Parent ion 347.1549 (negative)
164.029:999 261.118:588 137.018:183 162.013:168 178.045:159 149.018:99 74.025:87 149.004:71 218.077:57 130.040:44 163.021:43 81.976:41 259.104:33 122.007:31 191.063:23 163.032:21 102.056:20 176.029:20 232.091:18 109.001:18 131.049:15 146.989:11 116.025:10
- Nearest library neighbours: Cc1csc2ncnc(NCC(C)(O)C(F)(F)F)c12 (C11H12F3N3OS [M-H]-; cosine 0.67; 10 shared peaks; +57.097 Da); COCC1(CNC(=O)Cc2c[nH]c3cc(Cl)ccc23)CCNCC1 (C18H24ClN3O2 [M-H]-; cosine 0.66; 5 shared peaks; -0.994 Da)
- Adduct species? [M-H]-
- Candidate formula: C17H24N4O2S
- Note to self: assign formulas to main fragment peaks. 261.118 C13H17N4S-, 164.029 C7H6N3S-, 137.018 C6H5N2S-
- Inferred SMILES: CCOCC(=O)N1CCC(C)(CNc2ncnc3scc(C)c23)C1
- Which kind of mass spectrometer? Bruker timsTOF Pro 2
- Collision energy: 60 eV
- CCS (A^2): 187.2
